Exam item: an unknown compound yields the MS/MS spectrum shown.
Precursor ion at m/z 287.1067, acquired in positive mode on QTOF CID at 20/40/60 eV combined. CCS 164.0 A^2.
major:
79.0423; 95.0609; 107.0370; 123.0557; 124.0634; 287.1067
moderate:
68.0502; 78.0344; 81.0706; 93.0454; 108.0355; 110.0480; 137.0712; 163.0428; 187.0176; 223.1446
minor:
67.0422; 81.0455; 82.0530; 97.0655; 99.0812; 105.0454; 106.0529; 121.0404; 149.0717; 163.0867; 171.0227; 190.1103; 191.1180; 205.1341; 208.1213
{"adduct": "[M+H]+", "formula": "C12H18N2O4S", "groups": "methoxy, aniline nitrogen, sulfonamide, pyridine", "smiles": "COc1ncccc1NS(=O)(=O)CC1CCCCO1"}
